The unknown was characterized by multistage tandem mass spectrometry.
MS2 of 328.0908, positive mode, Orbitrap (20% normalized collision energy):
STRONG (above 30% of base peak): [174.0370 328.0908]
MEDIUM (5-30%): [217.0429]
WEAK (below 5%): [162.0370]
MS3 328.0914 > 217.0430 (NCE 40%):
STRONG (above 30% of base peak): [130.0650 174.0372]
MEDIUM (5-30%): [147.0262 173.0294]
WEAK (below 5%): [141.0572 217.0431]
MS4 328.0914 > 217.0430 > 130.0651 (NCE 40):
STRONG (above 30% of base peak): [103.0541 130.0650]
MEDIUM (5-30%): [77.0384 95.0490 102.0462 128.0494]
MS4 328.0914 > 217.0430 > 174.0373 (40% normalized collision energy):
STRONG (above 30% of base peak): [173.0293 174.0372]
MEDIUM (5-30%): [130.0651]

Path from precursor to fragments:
C17H15FN3OS+ -(C6H6FN)-> C11H9N2OS+ -(CHNO)-> C10H8NS+
Adduct: [M+H]+
Formula: C17H14FN3OS
Smiles: c1cccc(F)c1NC(=O)NCc1cccnc1-c1cccs1
